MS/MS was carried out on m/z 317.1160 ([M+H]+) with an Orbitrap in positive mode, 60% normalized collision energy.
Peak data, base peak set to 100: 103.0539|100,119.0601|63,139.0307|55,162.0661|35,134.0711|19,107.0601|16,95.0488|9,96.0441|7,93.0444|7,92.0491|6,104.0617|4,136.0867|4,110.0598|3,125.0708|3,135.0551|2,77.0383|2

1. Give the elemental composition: C16H17ClN4O
2. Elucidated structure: CC(NC(=O)N1CCc2nccnc2C1)c1cccc(Cl)c1
